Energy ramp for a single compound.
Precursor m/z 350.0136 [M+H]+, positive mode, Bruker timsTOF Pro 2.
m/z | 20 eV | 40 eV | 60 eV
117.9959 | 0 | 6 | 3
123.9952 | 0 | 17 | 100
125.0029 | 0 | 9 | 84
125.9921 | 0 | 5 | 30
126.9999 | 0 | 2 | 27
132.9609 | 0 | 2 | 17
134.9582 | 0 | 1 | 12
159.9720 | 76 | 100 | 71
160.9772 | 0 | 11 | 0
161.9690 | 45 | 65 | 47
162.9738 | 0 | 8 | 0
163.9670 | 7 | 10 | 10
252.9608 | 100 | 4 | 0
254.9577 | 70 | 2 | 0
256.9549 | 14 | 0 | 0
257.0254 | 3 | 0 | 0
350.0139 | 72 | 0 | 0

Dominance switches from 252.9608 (C7H7Cl2N2O2S+) to 123.9952 (C6H3ClN+) across the collision energy range.
FORMULA: C12H13Cl2N3O3S
SMILES: Cc1noc(C)c1S(=O)(=O)N(C)Cc1ncc(Cl)cc1Cl
NAME: N-[(3,5-dichloropyridin-2-yl)methyl]-N,3,5-trimethyl-1,2-oxazole-4-sulfonamide
